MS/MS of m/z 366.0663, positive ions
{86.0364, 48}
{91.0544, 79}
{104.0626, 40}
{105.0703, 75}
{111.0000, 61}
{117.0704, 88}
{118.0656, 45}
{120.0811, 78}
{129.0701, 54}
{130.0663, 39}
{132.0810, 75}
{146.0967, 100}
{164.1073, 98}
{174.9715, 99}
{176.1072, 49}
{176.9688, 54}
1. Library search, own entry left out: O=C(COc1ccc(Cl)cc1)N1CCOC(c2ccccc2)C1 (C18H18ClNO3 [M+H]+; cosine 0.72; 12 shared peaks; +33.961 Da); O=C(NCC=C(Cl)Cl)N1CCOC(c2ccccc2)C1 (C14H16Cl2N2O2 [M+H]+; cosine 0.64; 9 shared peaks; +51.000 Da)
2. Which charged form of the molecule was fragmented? [M+H]+
3. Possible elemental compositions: C18H17Cl2NO3 (+1.3 ppm), C15H13F2N5S2 (+2.7 ppm), C19H12ClN3O3 (+6.3 ppm), C17H14ClF2N3S (+6.9 ppm), C9H18F2N3O6PS (-8.7 ppm); 136 CHNOPSFCl formulas within 10 ppm
4. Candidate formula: C18H17Cl2NO3
5. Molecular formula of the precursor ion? C18H18Cl2NO3+
6. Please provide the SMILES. O=C(COc1cc(Cl)ccc1Cl)N1CCOC(c2ccccc2)C1
7. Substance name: 2-(2,5-dichlorophenoxy)-1-(2-phenylmorpholin-4-yl)ethan-1-one
8. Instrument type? Bruker timsTOF Pro 2
9. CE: 40 eV
10. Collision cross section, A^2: 185.4
